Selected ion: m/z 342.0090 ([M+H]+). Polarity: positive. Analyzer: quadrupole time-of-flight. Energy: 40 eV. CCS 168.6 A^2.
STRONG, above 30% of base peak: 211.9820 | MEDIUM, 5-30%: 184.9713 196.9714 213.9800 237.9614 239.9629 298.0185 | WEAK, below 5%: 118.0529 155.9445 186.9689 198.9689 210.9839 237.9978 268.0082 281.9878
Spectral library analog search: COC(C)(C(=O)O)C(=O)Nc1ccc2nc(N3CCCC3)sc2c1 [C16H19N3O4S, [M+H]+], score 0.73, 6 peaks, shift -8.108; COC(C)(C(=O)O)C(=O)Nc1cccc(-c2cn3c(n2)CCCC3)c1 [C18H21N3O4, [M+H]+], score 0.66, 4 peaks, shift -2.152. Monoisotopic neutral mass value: 341.0011. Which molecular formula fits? C12H12BrN3O4. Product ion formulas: 298.0185 C11H13BrN3O2+, 281.9878 C10H9BrN3O2+, 268.0082 C10H11BrN3O+, 237.9978 C9H9BrN3+, 237.9614 C8H5BrN3O+, 211.9820 C7H7BrN3+, 196.9714 C7H6BrN2+, 118.0529 C7H6N2+. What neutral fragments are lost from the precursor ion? CO2 (carbon dioxide) to 298.0185. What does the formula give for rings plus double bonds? 8. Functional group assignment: carboxylic acid; amide; methoxy; pyridine; imidazole; aryl bromide. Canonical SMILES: Brc1ccn2c(NC(=O)C(C)(OC)C(=O)O)cnc2c1.
